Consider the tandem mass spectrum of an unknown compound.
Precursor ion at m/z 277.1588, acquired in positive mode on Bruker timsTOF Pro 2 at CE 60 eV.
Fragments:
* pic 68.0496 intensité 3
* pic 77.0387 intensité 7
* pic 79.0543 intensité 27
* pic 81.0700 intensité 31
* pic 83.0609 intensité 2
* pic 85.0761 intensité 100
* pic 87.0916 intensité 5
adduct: [M+H]+
neutral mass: 276.1508
fragments: 85.0761 C4H9N2+, 81.0700 C6H9+, 79.0543 C6H7+
formula: C12H24N2O3S
groups: amide; sulfonamide; piperazine
smiles: C1CN(C(=O)CCC(C)C)CCN1S(=O)(=O)CC
